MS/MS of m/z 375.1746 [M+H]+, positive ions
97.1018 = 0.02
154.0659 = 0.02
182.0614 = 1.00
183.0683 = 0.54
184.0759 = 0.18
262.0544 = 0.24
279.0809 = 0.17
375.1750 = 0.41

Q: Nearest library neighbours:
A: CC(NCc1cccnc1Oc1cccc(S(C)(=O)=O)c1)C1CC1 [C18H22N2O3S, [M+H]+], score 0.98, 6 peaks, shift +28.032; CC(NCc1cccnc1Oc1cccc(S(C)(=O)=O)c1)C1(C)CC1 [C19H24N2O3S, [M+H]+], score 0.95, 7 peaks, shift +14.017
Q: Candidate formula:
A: C20H26N2O3S
Q: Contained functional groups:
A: sulfone, secondary amine, benzene ring, pyridine
Q: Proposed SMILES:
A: CC(NCc1cccnc1Oc1cccc(S(C)(=O)=O)c1)C1CCCC1
Q: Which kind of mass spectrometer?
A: Bruker timsTOF Pro 2
Q: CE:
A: stepped 20/40/60 eV
Q: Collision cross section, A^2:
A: 187.3
